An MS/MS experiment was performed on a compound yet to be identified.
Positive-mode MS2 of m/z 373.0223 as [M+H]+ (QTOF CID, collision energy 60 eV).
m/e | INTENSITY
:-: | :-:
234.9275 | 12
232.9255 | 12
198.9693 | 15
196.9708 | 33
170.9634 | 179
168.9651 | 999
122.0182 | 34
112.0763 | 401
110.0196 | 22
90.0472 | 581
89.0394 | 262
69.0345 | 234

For [M+H]+ the neutral molecule weighs 373.0223 - 1.0073 = 372.0150.
Allowing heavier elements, C14H17BrN2O3S fits at +1.9 ppm (RDBE 7).
Here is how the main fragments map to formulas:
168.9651 C7H6Br+, loss of C7H12N2O3S
112.0763 C6H10NO+, loss of C8H8BrNO2S
90.0472 C7H6+, loss of C7H12BrN2O3S
89.0394 C7H5+, loss of C7H13BrN2O3S
69.0345 C4H5O+, loss of C10H13BrN2O2S
Compound: Cc1cc(Br)ccc1S(=O)(=O)N1CCN(C(=O)C2CC2)C1; Formula: C14H17BrN2O3S
